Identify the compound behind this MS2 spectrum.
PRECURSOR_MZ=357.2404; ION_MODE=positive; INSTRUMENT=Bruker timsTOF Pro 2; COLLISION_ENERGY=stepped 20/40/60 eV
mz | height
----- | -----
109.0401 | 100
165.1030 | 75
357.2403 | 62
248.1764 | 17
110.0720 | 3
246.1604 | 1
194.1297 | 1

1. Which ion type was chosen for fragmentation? [M+H]+
2. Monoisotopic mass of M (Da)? 356.2325
3. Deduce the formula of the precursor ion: C19H29N6O+
4. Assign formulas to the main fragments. 248.1764 C14H22N3O+; 165.1030 C9H13N2O+; 109.0401 C5H5N2O+
5. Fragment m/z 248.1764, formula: C14H22N3O+
6. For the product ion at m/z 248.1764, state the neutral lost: C5H7N3
7. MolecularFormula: C19H28N6O
8. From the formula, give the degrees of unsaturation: 9
9. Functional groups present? amide, aniline nitrogen, piperidine, pyrazole
10. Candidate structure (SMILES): CCC(C)n1nc(C(=O)N2CCC(N(C)c3cccnn3)CC2)cc1C
